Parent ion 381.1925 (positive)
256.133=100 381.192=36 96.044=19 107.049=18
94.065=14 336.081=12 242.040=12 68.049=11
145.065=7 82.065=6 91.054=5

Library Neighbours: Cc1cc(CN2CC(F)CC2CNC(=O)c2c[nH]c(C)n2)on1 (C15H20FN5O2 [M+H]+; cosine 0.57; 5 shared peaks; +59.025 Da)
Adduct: [M+H-H2O]+
Formula: C21H26N4O4
Fragments: 256.133 C16H18NO2+; 145.065 C10H9O+; 107.049 C7H7O+; 96.044 C5H6NO+; 94.065 C6H8N+; 91.054 C7H7+; 82.065 C5H8N+; 68.049 C4H6N+
Diagnostic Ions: 91.054 = benzyl/tropylium
Groups: amide; benzene ring; pyrrolidine; pyrazole
Smiles: CC(=O)Nc1cnn(C2CCN(C(=O)COc3cccc4c3OC(C)(C)C4)C2)c1
Instrument: Orbitrap ID-X, MSn scans merged into one pseudo-MS2
Collision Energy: stepped or merged NCE 20/30/40/60
